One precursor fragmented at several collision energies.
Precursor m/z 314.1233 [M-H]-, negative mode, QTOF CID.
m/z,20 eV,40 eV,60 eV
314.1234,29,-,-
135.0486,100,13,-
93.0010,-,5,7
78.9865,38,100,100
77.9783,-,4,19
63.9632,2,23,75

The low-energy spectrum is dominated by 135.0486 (C5H11O2S-), the high-energy spectrum by 78.9865 (CH3O2S-).
fragments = 135.0486 C5H11O2S-; 78.9865 CH3O2S-; 77.9783 CH2O2S-; 63.9632 O2S-
formula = C15H22FNO3S
smiles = CC(C)CS(=O)(=O)CC(=O)NC(C)(C)c1cccc(F)c1
